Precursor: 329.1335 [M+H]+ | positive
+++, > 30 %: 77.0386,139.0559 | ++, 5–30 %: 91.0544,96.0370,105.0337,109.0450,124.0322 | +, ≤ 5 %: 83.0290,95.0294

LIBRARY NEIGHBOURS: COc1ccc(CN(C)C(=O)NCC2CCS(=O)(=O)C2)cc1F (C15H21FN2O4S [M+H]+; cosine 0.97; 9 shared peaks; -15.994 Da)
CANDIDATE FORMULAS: C15H21FN2O3S (+1.6 ppm), C10H25ClN6S2 (-2.6 ppm), C14H23ClF2O4 (+2.8 ppm), C11H23ClFN4O2P (+9.5 ppm); 59 CHNOPSFCl formulas within 10 ppm
FORMULA: C15H21FN2O3S
SMILES: C(c1ccc(OC)c(F)c1)N1CCC(S(=O)(=O)NC2CC2)C1
INSTRUMENT: Bruker timsTOF Pro 2
COLLISION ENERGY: 60 eV
CCS: 174.8
